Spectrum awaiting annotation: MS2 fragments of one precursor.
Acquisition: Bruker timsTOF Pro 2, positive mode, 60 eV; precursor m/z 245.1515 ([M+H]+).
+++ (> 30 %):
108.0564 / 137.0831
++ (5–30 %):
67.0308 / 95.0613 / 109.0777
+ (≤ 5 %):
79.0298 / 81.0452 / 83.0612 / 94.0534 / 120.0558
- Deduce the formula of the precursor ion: C12H17N6+
- Assign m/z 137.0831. C6H9N4+
- Which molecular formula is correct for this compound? C12H16N6
- From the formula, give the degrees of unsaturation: 8
- Structure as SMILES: Cc1cc(N2CCc3c(ncn3C)C2)nc(N)n1
